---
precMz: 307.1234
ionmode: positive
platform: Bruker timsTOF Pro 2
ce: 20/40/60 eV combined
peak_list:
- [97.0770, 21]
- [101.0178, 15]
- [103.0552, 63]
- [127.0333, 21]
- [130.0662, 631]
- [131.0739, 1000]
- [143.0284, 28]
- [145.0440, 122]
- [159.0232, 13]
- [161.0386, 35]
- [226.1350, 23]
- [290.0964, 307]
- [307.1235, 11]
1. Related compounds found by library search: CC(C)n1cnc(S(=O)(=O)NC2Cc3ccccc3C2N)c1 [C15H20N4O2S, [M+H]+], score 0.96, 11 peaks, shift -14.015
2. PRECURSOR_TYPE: [M+H]+
3. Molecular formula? C14H18N4O2S
4. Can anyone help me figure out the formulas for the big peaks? 290.0964 C14H16N3O2S+; 131.0739 C9H9N+; 130.0662 C9H8N+; 103.0552 C8H7+
5. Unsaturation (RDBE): 8
6. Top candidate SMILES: Cc1nc(S(=O)(=O)NC2Cc3ccccc3C2N)cn1C
